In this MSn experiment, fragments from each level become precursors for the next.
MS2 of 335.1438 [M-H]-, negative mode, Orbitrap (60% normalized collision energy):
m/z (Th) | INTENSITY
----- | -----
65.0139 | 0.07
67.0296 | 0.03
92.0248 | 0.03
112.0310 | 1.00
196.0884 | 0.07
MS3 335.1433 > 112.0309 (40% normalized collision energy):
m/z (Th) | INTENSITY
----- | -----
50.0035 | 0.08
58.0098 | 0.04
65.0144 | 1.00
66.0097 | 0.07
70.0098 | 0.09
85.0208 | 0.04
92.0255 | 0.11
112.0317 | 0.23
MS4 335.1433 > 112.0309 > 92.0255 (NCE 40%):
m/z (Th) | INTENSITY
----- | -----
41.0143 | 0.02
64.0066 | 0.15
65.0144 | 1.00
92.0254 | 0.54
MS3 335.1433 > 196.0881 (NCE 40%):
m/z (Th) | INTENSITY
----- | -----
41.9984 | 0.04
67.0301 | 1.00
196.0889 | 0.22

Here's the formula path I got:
C15H17F2N6O- -(C11H14FN3O)-> C4H3FN3- -(FH)-> C4H2N3-
1. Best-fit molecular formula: C15H18F2N6O
2. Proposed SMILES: O=c1[nH]c(N2CCN(c3ncncc3F)CC2)nc(C(C)C)c1F
